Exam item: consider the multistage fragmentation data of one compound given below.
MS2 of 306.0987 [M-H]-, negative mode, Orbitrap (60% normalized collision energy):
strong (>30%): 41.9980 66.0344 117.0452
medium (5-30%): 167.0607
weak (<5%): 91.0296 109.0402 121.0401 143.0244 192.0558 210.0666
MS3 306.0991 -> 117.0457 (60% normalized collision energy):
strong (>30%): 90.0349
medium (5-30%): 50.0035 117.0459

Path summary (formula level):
C16H12N5O2- -(C9H7N3O2)-> C7H5N2-
Question: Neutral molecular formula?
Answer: C16H13N5O2
Question: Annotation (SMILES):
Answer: Cc1nc(Cn2cccc2C(=O)Nc2cccc(C#N)c2)no1
